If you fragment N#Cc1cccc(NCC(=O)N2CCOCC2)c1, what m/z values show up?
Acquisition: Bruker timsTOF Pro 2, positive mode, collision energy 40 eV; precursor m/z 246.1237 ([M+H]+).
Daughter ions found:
major:
131.061 [C8H7N2+]
moderate:
88.076 [C4H10NO+]	102.035 [C7H4N+]	104.050 [C7H6N+]
minor:
77.039 [C6H5+]	103.042 [C7H5N+]
